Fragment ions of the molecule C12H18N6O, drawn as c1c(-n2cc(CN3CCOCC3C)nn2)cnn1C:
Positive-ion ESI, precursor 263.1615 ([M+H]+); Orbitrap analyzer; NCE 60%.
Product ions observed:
big peaks [30-100%] at m/z 66.0336, 107.0601, 42.0337, 80.0492, 114.0911.
mid-size peaks [5-30%] at m/z 56.0493, 93.0445, 108.0554, 53.0384, 119.0476, 134.0710, 92.0366, 105.0445, 102.0910, 79.0414.
small peaks [0-5%] at m/z 44.0494, 68.0492, 58.0649, 54.0337, 70.0648.
